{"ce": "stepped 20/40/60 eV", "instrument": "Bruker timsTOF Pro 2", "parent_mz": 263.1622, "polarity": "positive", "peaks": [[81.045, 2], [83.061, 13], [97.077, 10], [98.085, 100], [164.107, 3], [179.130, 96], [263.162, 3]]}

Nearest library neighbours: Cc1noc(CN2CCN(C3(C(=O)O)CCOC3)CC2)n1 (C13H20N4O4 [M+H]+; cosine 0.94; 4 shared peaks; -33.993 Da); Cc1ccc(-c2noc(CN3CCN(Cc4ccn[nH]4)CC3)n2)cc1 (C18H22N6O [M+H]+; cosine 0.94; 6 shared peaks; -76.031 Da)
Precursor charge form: [M+H]+
Monoisotopic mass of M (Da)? 262.1542
Deduce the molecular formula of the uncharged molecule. C12H18N6O
Structure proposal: Cc1noc(C2CN(Cc3cc[nH]n3)CCN2C)n1
